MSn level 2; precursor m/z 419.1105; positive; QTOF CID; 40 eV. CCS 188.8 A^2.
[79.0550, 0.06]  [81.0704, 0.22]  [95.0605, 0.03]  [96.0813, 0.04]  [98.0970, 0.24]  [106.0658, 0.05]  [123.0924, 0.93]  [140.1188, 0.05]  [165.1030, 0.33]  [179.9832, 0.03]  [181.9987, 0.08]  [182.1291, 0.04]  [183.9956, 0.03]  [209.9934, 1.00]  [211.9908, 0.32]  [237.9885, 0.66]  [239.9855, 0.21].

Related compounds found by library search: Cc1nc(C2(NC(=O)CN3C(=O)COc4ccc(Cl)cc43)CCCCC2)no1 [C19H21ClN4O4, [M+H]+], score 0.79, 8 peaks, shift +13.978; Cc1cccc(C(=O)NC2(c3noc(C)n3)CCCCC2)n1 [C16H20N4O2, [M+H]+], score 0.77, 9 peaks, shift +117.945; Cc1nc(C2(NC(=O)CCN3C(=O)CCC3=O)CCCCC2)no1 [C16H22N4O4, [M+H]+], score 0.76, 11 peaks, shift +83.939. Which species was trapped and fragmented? [M+H]+. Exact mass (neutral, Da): 418.1020. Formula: C17H18ClF3N4O3. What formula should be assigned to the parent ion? C17H19ClF3N4O3+. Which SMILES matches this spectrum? Cc1nc(C2(NC(=O)Cn3cc(C(F)(F)F)cc(Cl)c3=O)CCCCC2)no1.
